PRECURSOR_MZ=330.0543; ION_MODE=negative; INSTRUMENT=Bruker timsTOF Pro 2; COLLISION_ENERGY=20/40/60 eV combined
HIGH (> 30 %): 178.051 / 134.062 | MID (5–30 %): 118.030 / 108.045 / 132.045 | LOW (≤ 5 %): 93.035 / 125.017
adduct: [M-H]-
neutral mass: 331.0611
precursor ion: C17H13ClNO4-
fragments: 178.051 C9H8NO3-, 134.062 C8H8NO-, 132.045 C8H6NO-, 118.030 C7H4NO-, 108.045 C6H6NO-
formula: C17H14ClNO4
rdbe: 11
groups: carboxylic acid; amide; benzene ring; aryl chloride
smiles: O=C(O)C1CN(C(=O)Cc2ccccc2Cl)c2ccccc2O1
